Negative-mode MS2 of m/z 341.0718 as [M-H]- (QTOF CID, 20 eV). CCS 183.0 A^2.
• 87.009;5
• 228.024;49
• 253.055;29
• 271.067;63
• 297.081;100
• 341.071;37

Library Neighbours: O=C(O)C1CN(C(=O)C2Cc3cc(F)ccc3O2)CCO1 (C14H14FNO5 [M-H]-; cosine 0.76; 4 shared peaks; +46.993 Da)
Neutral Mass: 342.0787
Formula: C16H14N4O3S
Smiles: O=C(O)C1CN(c2ncnc3c(-c4ccccc4)nsc23)CCO1
